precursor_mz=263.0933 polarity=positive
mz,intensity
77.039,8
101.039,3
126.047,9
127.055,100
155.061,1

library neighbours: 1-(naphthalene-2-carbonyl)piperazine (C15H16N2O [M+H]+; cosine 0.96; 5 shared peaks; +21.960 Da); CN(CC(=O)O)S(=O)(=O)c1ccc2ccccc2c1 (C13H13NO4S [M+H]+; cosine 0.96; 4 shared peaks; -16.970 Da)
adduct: [M+H]+
neutral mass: 262.0855
formula: C15H10N4O
fragments: 127.055 C10H7+, 126.047 C10H6+, 77.039 C6H5+
smiles: N#Cc1cnn(C(=O)c2ccc3ccccc3c2)c1N
name: 5-amino-1-(naphthalene-2-carbonyl)-1H-pyrazole-4-carbonitrile
instrument: Bruker timsTOF Pro 2
collision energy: 60 eV
ccs: 161.5
